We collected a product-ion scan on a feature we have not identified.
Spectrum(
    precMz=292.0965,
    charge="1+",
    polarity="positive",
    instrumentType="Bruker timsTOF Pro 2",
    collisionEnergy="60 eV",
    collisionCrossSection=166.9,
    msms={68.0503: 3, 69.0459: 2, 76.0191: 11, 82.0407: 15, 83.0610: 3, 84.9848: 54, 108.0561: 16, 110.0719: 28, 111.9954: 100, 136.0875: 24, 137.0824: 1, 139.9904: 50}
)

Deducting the [M+H]+ adduct from the precursor gives 292.0965 - 1.0073 = 291.0892 Da.
Note: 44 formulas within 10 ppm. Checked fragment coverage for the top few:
C10H17N3O5S +1.1 ppm, 100%
C9H15FN5O3P -1.5 ppm, 100%
C13H14ClN5O +1.8 ppm, 100%
C12H14N5O2P +2.4 ppm, 100%
C11H13N7OS -3.5 ppm, 100%
While C13H14ClN5O and C10H17N3O5S explain an equal share of the peaks, the assignment goes to C13H14ClN5O (+1.8 ppm, RDBE 9).
Annotated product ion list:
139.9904 C6H3ClNO+, loss of C7H12N4
136.0875 C7H10N3+, loss of C6H5ClN2O
111.9954 C5H3ClN+, loss of C8H12N4O
110.0719 C5H8N3+, loss of C8H7ClN2O
108.0561 C5H6N3+, loss of C8H9ClN2O
82.0407 C3H4N3+, loss of C10H11ClN2O
76.0191 C5H2N+, loss of C8H13ClN4O
Structural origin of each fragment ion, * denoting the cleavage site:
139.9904 *C(=O)c1ccncc1Cl
136.0875 *C(C)c1nnc2n1CCC2
111.9954 *c1ccncc1Cl
110.0719 *c1nnc2n1CCC2
Conclusion: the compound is CC(NC(=O)c1ccncc1Cl)c1nnc2n1CCC2, formula C13H14ClN5O.
